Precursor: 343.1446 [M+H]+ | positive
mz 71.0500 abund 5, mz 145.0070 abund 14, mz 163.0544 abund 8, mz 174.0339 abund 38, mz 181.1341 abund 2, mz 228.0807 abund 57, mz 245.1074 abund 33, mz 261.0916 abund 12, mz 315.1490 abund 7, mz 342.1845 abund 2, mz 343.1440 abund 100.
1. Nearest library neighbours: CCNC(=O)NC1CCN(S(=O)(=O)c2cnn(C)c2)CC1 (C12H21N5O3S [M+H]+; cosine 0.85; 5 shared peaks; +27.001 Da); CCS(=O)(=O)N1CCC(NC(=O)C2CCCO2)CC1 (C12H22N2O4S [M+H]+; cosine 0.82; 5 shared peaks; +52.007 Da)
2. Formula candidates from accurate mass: C13H27ClN2O4S (-2.0 ppm), C14H22N4O4S (+3.4 ppm), C14H22F4N2OS (-4.6 ppm); 65 CHNOPSFCl formulas within 10 ppm
3. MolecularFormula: C14H22N4O4S
4. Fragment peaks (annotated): 245.1074 C9H17N4O2S+, 228.0807 C9H14N3O2S+, 145.0070 C4H5N2O2S+
5. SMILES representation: Cn1cc(S(=O)(=O)N2CCC(NC(=O)C3CCCO3)CC2)cn1
6. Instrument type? Bruker timsTOF Pro 2
7. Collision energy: 20 eV
8. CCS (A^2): 175.6
